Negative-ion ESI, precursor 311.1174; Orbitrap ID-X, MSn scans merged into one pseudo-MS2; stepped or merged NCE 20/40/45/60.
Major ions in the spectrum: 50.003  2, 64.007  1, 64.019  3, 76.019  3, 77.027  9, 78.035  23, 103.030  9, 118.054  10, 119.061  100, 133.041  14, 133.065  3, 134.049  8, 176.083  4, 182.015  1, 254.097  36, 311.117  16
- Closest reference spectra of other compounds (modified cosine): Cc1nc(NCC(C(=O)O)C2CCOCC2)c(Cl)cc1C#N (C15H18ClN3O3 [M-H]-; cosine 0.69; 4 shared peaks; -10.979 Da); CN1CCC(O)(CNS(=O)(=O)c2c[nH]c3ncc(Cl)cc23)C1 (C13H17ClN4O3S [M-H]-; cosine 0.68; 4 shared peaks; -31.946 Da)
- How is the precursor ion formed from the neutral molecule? [M-H]-
- Candidate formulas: C10H18F2N4O5 (+0.5 ppm), C14H21N2O4P (+2.5 ppm), C13H20N4O3S (-3.0 ppm); 19 CHNOPSFCl formulas within 5 ppm
- Which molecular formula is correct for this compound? C13H20N4O3S
- Name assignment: N-(BUTAN-2-YL)-2,5-DIMETHYL-4-(5-METHYL-1,3,4-OXADIAZOL-2-YL)-1H-PYRROLE-3-SULFONAMIDE
- In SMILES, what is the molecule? Cc1nnc(-c2c(C)[nH]c(C)c2S(=O)(=O)NC(C)CC)o1
